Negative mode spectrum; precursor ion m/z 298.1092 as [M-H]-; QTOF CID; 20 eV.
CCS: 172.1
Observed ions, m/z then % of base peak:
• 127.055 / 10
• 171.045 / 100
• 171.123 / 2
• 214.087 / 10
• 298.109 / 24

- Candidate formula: C17H17NO4
- Propose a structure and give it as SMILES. O=C(O)CC1CN(C(=O)c2ccc3ccccc3c2)CCO1
